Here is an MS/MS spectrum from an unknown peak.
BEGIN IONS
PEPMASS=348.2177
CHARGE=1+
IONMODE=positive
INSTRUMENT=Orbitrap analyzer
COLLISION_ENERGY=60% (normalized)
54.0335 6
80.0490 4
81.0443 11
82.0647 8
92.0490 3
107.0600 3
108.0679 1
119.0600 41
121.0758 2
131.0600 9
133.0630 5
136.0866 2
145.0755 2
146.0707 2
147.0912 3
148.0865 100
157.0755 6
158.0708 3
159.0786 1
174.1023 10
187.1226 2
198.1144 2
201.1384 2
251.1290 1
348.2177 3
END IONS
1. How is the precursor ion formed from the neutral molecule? [M+H]+
2. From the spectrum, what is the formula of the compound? C21H25N5
3. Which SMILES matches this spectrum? CC(C)(C)c1nc2ccccc2n1C1CN(c2ccnc(C3CC3)n2)C1
